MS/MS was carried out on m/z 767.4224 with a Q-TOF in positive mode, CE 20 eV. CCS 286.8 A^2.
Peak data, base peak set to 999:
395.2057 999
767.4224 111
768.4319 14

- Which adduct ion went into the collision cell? [2M+Na]+
- Composition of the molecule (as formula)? C20H28N4O3
- Assign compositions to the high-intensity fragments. 395.2057 C20H28N4NaO3+
